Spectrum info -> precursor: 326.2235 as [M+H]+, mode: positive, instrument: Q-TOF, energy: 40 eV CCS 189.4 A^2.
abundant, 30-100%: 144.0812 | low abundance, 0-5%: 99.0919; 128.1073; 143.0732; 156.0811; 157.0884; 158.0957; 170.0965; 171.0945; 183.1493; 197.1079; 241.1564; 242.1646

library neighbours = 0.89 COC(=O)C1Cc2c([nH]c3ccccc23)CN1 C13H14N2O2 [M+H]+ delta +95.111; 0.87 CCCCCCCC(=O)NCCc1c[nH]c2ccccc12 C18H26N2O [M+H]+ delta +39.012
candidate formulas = C20H27N3O (+2.5 ppm), C18H32NO2P (-2.6 ppm), C15H27F4N3 (+6.5 ppm), C14H32ClN3O3 (+9.2 ppm); 16 CHNOPSFCl formulas within 10 ppm
formula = C20H27N3O
fragments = 157.0884 C11H11N+; 156.0811 C11H10N+; 144.0812 C10H10N+
rdbe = 9
smiles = C(C)(C)(C)C(=O)N1CCN(Cc2cc(C)nc3ccccc23)CC1
